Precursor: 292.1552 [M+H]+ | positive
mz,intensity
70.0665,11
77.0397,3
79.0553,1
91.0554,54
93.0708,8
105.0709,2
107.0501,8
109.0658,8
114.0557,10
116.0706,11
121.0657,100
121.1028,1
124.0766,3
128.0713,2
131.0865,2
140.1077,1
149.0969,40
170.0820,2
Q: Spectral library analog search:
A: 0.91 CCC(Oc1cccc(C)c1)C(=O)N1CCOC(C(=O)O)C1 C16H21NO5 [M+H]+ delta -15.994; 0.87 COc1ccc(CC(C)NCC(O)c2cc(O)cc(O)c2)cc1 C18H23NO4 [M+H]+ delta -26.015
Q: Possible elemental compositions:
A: C16H21NO4 (+3.0 ppm), C10H22N5O3P (+6.5 ppm), C9H18FN7O3 (+8.3 ppm); 18 CHNOPSFCl formulas within 10 ppm
Q: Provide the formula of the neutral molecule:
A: C16H21NO4
Q: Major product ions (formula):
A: 149.0969 C10H13O+, 121.0657 C8H9O+, 91.0554 C7H7+
Q: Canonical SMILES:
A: CCC(Oc1cccc(C)c1)C(=O)N1CCCC1C(=O)O
Q: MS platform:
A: Bruker timsTOF Pro 2
Q: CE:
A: 40 eV
Q: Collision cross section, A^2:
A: 168.9
